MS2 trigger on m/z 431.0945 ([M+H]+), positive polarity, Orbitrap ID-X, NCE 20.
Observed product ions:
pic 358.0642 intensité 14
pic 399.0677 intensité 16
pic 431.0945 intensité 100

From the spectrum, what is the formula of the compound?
C20H19ClN4O3S
Which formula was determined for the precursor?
C20H20ClN4O3S+
Which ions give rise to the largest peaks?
399.0677 C19H16ClN4O2S+
Which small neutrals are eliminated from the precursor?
CH4O (methanol) to 399.0677
Canonical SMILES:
COC(=O)CC1N=C(c2ccc(Cl)cc2)c2c(sc(CO)c2C)-n2c(C)nnc21
